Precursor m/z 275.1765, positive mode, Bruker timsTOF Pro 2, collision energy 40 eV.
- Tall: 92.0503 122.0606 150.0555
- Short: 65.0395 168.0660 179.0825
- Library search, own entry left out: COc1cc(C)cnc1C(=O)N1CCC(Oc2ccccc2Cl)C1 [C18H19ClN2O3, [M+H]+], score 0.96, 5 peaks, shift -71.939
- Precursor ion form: [M+H]+
- Candidate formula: C16H22N2O2
- What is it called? 2-(2-cyclopropyl-3,3-dimethylazetidine-1-carbonyl)-3-methoxy-5-methylpyridine
- 2D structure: O(C)c1cc(C)cnc1C(=O)N1CC(C)(C)C1C1CC1
